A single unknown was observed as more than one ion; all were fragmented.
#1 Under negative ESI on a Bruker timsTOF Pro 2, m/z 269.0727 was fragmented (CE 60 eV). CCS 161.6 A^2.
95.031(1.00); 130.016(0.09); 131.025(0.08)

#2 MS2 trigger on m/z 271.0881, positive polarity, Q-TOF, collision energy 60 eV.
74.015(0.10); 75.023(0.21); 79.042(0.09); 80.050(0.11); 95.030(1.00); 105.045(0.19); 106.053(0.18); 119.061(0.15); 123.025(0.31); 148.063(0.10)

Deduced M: 270.0800 from 269.0727 as [M-H]-, 270.0808 from 271.0881 as [M+H]+.
Formula	C15H11FN2O2
Fragments	from the [M-H]- precursor, 131.025 C7H3N2O-, 130.016 C7H2N2O-, 95.031 C6H4F-
Smiles	c1cc(NC(=O)c2ccc(F)cc2)cc2oc(C)nc12
